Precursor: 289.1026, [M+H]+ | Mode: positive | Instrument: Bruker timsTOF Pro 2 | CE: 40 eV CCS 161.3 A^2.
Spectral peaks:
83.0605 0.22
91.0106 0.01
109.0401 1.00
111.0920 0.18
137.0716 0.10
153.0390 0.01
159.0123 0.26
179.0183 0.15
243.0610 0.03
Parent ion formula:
C10H12F3N6O+
Determine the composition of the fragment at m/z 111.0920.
C6H11N2+
Deduce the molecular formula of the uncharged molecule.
C10H11F3N6O
Enter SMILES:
CCn1nc(C)cc1C(=O)Nc1nnc(C(F)(F)F)[nH]1
